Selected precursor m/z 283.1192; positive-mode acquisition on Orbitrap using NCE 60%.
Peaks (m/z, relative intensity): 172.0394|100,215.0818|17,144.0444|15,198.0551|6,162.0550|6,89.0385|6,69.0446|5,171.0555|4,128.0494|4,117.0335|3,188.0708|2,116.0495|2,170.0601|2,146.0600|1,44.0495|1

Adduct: [M+H]+
Precursor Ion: C15H15N4O2+
Fragments: 215.0818 C12H11N2O2+; 198.0551 C12H8NO2+; 172.0394 C10H6NO2+; 144.0444 C9H6NO+; 69.0446 C3H5N2+
Formula: C15H14N4O2
Groups: amide; benzene ring; pyridine; imidazole
Smiles: O=C(NCCn1ccnc1)c1c[nH]c(=O)c2ccccc12
Name: EiM08-40244
